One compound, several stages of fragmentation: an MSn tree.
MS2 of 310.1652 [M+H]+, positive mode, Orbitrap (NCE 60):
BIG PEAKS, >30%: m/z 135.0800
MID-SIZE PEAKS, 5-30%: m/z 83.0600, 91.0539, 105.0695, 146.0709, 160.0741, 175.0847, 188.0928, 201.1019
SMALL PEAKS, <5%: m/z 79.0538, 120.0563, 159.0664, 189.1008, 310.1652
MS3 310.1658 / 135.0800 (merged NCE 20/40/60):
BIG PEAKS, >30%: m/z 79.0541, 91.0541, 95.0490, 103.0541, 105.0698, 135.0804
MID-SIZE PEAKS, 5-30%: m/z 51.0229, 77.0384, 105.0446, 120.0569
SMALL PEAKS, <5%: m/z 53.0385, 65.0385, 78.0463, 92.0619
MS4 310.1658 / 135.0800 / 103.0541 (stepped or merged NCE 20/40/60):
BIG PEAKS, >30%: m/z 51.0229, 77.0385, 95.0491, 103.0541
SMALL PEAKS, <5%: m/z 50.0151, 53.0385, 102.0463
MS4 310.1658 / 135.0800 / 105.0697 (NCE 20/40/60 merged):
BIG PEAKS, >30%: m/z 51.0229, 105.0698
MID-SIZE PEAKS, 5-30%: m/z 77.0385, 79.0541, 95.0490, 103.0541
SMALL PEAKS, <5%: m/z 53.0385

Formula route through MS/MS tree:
C17H20N5O+, minus C8H9N5 gives C9H11O+, minus CH4O gives C8H7+
C17H20N5O+, minus C8H9N5 gives C9H11O+, minus CH2O gives C8H9+
What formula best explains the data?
C17H19N5O
Structure, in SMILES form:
n1ccn(-c2cc(NCCc3cccc(OC)c3)ncn2)c1C
